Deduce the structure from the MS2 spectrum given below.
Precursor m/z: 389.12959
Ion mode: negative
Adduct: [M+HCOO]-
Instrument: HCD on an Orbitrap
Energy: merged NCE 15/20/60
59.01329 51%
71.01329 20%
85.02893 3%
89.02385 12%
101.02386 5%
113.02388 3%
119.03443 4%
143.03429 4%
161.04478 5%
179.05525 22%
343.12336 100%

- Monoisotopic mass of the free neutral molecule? 344.1319
- Precursor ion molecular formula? C13H25O13-
- Peak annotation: 343.12336 C12H23O11-, 179.05525 C6H11O6-, 161.04478 C6H9O5-, 119.03443 C4H7O4-, 101.02386 C4H5O3-, 89.02385 C3H5O3-, 71.01329 C3H3O2-, 59.01329 C2H3O2-
- Formula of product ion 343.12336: C12H23O11-
- Neutral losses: CH2O2 (formic acid from the adduct) to 343.12336
- Is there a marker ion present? 113.02388 = hexuronic-acid or hexose ring fragment; 59.01329 = acetate or sugar cross-ring ion
- what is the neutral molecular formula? C12H24O11
- Unsaturation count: 1
- Which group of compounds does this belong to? Fatty acyl glycosides
- Natural-product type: Carbohydrates; Saccharides; Disaccharides
- Groups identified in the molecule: alcohol; glycoside
- Candidate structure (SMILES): OCC(O)C(O)C(OC1OC(CO)C(O)C(O)C1O)C(O)CO
- Known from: Helianthus annuus
